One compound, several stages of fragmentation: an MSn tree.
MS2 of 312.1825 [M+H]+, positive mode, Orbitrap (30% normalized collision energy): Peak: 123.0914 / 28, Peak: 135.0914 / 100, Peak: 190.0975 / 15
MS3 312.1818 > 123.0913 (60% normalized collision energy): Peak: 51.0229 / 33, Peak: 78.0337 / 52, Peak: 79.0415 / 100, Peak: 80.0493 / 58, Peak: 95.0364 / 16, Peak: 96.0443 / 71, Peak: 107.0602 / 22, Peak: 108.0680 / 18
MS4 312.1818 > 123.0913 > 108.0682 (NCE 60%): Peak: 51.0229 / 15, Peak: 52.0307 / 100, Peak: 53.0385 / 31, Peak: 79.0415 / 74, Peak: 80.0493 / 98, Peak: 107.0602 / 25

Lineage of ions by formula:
C17H22N5O+ -(C10H11N3O)-> C7H11N2+ -(CH3)-> C6H8N2+
1. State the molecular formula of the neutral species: C17H21N5O
2. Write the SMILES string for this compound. CN(C)c1ncccc1CNC(=O)c1ncnc2c1CCCC2
